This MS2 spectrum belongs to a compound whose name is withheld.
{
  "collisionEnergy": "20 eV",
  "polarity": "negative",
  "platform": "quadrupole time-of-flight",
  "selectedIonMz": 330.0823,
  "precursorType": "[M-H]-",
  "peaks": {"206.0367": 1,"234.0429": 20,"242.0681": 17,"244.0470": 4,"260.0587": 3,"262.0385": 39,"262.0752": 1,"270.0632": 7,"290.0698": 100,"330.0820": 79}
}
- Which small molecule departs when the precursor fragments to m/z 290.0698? F2H2
- What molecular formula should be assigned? C12H12F3N5O3
- How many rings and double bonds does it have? 8
- Propose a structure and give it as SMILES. Cn1cnc2c(C(=O)N3CCOCC3C(F)(F)F)n[nH]c2c1=O
